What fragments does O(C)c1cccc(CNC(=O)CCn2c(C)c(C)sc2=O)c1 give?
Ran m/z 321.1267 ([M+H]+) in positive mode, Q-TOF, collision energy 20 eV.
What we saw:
121.065 136 C8H9O+
130.033 65 C5H8NOS+
142.033 74 C6H8NOS+
178.098 86
184.043 999 C8H10NO2S+
186.040 57
192.103 91 C11H14NO2+
321.127 44 C16H21N2O3S+
